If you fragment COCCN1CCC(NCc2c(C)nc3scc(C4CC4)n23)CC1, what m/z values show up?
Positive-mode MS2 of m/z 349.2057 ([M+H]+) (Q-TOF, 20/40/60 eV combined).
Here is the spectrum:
<peaks>
98.019 = 2
113.018 = 5
114.025 = 8
161.018 = 5
175.032 = 2
176.041 = 3
179.065 = 18
191.065 = 100
317.179 = 2
349.206 = 33
</peaks>
Ion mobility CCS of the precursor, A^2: 190.1
